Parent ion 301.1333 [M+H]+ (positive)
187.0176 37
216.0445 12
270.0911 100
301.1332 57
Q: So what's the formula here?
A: C12H20N4O3S
Q: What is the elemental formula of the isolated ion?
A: C12H21N4O3S+
Q: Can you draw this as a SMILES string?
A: CNC1CCCN(S(=O)(=O)c2cc(C(N)=O)n(C)c2)C1
Q: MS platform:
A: Bruker timsTOF Pro 2
Q: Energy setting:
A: 20 eV
Q: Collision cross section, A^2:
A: 171.8
